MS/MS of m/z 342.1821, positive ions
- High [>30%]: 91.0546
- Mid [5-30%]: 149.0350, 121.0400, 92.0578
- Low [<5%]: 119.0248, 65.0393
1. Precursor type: [M+H]+
2. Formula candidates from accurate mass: C19H23N3O3 (+2.6 ppm), C18H28ClNO3 (-2.8 ppm), C14H21F2N7O (-8.0 ppm); 41 CHNOPSFCl formulas within 10 ppm
3. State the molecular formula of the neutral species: C19H23N3O3
4. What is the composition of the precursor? C19H24N3O3+
5. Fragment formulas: 149.0350 C7H5N2O2+; 121.0400 C6H5N2O+; 91.0546 C7H7+
6. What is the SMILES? CC1CN(C(=O)Nc2ccnc(OCc3ccccc3)c2)CCCO1
7. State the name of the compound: N-[2-(benzyloxy)pyridin-4-yl]-2-methyl-1,4-oxazepane-4-carboxamide
8. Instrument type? Bruker timsTOF Pro 2
9. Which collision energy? 60 eV
10. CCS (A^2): 186.2
